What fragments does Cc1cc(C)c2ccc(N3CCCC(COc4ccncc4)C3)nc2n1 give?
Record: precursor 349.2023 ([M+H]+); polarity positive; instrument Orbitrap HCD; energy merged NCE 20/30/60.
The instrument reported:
m/z | height
254.1655 | 100
200.1180 | 53
226.1338 | 7
186.1023 | 7
349.2033 | 6
212.1183 | 2
174.1025 | 2
198.1023 | 2
173.1072 | 2
